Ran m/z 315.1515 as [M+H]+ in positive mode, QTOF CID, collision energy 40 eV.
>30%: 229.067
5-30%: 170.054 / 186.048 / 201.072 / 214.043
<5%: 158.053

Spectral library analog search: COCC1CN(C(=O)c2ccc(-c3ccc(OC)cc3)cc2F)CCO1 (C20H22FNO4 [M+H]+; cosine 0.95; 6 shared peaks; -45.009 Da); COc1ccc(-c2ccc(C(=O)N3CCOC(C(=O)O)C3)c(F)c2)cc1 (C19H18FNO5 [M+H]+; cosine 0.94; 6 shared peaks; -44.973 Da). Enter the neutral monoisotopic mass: 314.1431. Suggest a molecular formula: C18H19FN2O2. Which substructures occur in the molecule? amide; methoxy; primary amine; benzene ring; pyrrolidine; aryl fluoride. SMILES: COc1ccc(-c2ccc(C(=O)N3CCC(N)C3)c(F)c2)cc1.
